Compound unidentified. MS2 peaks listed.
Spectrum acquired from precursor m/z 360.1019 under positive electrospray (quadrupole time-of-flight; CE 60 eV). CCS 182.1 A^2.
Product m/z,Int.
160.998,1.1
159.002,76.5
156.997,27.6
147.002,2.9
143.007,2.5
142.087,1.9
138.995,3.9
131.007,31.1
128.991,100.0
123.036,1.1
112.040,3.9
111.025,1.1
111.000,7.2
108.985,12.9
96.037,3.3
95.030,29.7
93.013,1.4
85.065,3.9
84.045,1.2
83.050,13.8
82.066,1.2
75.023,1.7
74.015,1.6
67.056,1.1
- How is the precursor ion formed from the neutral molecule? [M+H]+
- Assigned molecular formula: C16H19ClFNO5
- Connectivity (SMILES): O=C(O)CCN(C(=O)COc1ccc(F)c(Cl)c1)C1CCOCC1
